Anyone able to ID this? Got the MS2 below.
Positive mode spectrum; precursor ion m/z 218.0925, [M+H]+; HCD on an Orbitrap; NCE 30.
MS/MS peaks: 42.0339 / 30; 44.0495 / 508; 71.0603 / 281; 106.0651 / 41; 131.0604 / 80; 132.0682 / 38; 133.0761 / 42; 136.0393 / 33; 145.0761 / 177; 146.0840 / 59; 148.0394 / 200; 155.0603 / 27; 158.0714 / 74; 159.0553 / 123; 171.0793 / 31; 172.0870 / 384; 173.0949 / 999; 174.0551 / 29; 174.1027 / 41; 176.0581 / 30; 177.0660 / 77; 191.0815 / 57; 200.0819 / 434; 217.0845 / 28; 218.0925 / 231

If [M+H]+ is correct, the neutral compound is 218.0925 - 1.0073 = 217.0852 Da.
Candidate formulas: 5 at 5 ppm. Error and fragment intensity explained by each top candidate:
C11H11N3O2 +0.4 ppm, 100%
C6H12ClN7 +4.4 ppm, 21%
C8H12FN3O3 -4.8 ppm, 23%
Peak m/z 158.0714 is consistent with C9H8N3+, a subformula of C11H11N3O2 but not of C8H12FN3O3.
Consensus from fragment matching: C11H11N3O2 (+0.4 ppm error, RDBE 8).
Given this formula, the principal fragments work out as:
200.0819 C11H10N3O+, loss of water (H2O)
174.1027 C10H12N3+, loss of carbon dioxide (CO2)
173.0949 C10H11N3+, loss of CHO2
172.0870 C10H10N3+, loss of formic acid (or H2O + CO) (CH2O2)
171.0793 C10H9N3+, loss of CH3O2
158.0714 C9H8N3+, loss of C2H4O2
136.0393 C7H6NO2+, loss of C4H6N2
Substructure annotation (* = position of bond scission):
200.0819 *C(=O)c1cccc(Nc2cnn(C)c2)c1
174.1027 *c1cccc(Nc2cnn(C)c2)c1
173.0949 *c1cccc(Nc2cnn(C)c2)c1
172.0870 *c1cccc(Nc2cnn(C)c2)c1
Answer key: 3-[(1-methyl-1H-pyrazol-4-yl)amino]benzoic acid (C11H11N3O2); SMILES Cn1cc(Nc2cccc(C(=O)O)c2)cn1
